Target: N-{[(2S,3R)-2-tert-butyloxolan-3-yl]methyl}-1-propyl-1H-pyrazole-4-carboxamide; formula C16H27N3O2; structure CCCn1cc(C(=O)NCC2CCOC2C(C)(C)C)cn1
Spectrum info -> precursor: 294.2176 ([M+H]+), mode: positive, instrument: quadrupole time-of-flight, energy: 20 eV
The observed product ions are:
| m/z | rel. int. |
|---|---|
| 95.024 | 2 |
| 123.117 | 2 |
| 137.072 | 100 |
| 140.144 | 4 |
| 154.098 | 12 |
| 166.098 | 13 |
| 294.218 | 16 |
